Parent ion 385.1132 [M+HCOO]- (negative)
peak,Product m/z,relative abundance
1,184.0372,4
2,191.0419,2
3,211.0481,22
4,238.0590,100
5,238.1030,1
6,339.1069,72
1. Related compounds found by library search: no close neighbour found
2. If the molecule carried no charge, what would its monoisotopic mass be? 340.1147
3. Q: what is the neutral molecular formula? C15H15F3N4O2
4. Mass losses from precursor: CH2O2 (formic acid from the adduct) to 339.1069
5. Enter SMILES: CC(CO)NC(=O)Nc1cnc(-c2cccc(C(F)(F)F)c2)cn1
6. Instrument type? Orbitrap ID-X
7. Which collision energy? stepped or merged NCE 15/20/60
